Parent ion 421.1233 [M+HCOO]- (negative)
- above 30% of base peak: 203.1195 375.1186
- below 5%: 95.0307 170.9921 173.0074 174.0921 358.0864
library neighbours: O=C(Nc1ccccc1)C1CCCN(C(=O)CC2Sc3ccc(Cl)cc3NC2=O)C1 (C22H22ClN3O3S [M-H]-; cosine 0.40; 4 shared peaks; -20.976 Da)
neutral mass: 376.1257
candidate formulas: C19H21FN2O3S (-1.6 ppm), C10H22ClFN6O6 (-6.0 ppm), C14H21FN4O5S (+9.1 ppm); 132 CHNOPSFCl formulas within 10 ppm
formula: C19H21FN2O3S
fragments: 375.1186 C19H20FN2O3S-; 203.1195 C12H15N2O-; 173.0074 C7H6FO2S-
neutral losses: CH2O2 (formic acid from the adduct) to 375.1186
smiles: O=C(NC1CCN(S(=O)(=O)Cc2ccc(F)cc2)CC1)c1ccccc1
instrument: Bruker timsTOF Pro 2
collision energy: stepped 20/40/60 eV
ccs: 193.6
